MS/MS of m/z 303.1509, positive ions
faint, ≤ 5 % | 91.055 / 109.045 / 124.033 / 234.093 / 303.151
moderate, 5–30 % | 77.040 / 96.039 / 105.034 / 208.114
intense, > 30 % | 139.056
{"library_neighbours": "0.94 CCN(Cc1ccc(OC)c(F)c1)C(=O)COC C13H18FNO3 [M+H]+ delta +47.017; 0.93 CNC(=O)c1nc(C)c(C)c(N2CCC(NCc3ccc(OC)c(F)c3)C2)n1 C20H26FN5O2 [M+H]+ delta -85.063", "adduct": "[M+H]+", "formula": "C17H19FN2O2", "groups": "methoxy; tertiary amine; benzene ring; pyridine; pyrrolidine; aryl fluoride", "smiles": "O(C)c1ccc(CN2CCC(Oc3ccncc3)C2)cc1F", "instrument": "Bruker timsTOF Pro 2", "collision_energy": "20/40/60 eV combined", "ccs": "172.1"}
